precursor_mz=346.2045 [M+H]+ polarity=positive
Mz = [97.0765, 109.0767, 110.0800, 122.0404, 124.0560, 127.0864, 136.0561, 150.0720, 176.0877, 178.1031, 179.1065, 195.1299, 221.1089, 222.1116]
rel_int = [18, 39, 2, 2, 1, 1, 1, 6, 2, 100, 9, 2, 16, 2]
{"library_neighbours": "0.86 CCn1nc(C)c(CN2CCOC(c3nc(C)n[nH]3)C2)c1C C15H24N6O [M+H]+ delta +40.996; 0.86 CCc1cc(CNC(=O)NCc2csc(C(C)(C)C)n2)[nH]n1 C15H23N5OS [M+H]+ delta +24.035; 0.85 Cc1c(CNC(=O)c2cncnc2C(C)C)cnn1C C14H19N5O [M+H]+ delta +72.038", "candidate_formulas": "C18H24FN5O (+2.1 ppm), C13H30F2N3O3P (-6.0 ppm), C15H28FN5OS (-7.6 ppm), C12H29ClFN5O3 (+8.5 ppm); 27 CHNOPSFCl formulas within 10 ppm", "formula": "C18H24FN5O", "fragments": "221.1089 C12H14FN2O+, 178.1031 C11H13FN+, 97.0765 C5H9N2+", "smiles": "Cc1[nH]nc(C)c1CNC(=O)NC1CCCN(c2ccccc2F)C1", "name": "3-[(3,5-dimethyl-1H-pyrazol-4-yl)methyl]-1-[1-(2-fluorophenyl)piperidin-3-yl]urea", "instrument": "Bruker timsTOF Pro 2", "collision_energy": "40 eV", "ccs": "181.2"}
